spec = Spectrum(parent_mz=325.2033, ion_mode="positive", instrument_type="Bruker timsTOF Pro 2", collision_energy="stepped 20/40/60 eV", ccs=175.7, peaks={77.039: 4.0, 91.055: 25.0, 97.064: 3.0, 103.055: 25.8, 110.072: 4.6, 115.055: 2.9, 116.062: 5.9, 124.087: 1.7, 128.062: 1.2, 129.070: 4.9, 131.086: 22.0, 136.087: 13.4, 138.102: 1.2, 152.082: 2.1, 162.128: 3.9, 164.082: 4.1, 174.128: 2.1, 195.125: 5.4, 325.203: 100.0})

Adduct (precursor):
[M+H]+
Monoisotopic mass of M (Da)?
324.1950
What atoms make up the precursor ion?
C19H25N4O+
Determine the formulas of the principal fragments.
131.086 C10H11+, 103.055 C8H7+, 91.055 C7H7+
Fragment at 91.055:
C7H7+
What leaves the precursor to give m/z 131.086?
C9H14N4O
Which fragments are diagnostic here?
77.039 = phenyl
Which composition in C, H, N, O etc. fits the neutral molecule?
C19H24N4O
Rings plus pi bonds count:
10
functional_groups:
amide; benzene ring
SMILES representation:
Cc1nnc2n1CC(C(=O)N(C)CC1(c3ccccc3)CC1)CC2
